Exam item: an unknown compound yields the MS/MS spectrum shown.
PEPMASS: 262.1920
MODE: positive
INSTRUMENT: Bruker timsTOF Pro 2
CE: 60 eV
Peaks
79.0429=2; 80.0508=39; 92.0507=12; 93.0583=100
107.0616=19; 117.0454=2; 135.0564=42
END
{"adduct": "[M+H]+", "neutral_mass": "261.1841", "precursor_ion": "C15H24N3O+", "fragments": "135.0564 C7H7N2O+; 93.0583 C6H7N+; 80.0508 C5H6N+", "formula": "C15H23N3O", "rdbe": "6", "groups": "urea; pyridine", "smiles": "O=C(NCCCC1CCCC1)NCc1ccncc1"}
